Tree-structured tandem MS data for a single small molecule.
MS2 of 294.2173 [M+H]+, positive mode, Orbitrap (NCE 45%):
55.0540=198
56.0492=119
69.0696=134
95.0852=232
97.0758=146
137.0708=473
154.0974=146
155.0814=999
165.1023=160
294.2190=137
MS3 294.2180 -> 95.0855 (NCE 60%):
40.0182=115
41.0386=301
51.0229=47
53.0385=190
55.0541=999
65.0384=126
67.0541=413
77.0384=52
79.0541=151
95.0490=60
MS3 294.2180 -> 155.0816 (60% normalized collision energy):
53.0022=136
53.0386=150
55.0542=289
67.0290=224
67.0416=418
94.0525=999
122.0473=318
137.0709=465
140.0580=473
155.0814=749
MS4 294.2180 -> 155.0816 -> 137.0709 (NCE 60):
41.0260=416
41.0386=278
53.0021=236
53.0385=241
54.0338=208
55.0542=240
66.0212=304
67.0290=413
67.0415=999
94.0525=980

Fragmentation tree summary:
C16H28N3O2+ -(C9H17N3O2)-> C7H11+
{"formula": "C16H27N3O2", "smiles": "CCn1nc(C(C)C)cc1C(=O)NC1CCOC(C)(C)C1"}
